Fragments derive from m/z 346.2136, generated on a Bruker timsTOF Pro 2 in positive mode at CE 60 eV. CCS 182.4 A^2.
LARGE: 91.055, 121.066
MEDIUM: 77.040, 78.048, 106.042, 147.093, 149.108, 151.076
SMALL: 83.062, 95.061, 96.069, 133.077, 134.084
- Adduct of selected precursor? [M+H]+
- Molecular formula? C19H27N3O3
- Identify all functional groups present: methoxy, secondary amine, benzene ring, imidazole
- What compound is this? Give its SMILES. COc1ccc(CNC(c2nccn2C)C2CCOCC2)c(OC)c1
